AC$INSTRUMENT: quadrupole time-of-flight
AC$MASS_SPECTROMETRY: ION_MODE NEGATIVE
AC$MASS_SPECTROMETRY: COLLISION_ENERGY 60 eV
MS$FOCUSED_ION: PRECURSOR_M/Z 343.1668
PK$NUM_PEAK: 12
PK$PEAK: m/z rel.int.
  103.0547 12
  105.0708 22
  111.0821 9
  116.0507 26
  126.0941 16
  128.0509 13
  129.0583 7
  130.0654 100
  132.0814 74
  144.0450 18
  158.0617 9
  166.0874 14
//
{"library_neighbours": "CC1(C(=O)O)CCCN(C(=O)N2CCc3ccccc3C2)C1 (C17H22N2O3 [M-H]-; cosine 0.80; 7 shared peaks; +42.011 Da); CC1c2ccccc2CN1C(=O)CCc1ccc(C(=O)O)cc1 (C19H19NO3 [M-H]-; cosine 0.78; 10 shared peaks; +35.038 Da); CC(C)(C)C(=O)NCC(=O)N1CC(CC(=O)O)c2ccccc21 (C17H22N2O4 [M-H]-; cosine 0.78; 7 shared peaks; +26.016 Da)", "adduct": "[M-H]-", "formula": "C19H24N2O4", "fragments": "132.0814 C9H10N-, 130.0654 C9H8N-, 116.0507 C8H6N-", "smiles": "C1CCCCC(=O)N(CC(=O)N2CCc3c(cccc3C(=O)O)C2)C1"}
